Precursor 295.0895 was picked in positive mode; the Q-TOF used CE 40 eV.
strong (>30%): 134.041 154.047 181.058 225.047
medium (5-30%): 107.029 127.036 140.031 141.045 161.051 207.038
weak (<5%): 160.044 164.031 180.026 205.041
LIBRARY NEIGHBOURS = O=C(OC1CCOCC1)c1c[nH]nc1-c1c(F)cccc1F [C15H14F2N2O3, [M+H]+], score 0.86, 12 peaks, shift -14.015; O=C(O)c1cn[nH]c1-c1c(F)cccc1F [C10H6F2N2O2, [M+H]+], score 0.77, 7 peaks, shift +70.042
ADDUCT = [M+H]+
NEUTRAL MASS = 294.0816
CANDIDATE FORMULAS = C14H12F2N2O3 (+2.1 ppm), C9H18F4N2S2 (-8.6 ppm), C8H17ClF2N2O5 (+9.6 ppm); 50 CHNOPSFCl formulas within 10 ppm
FORMULA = C14H12F2N2O3
SMILES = O=C(OC1CCOC1)c1c[nH]nc1-c1c(F)cccc1F
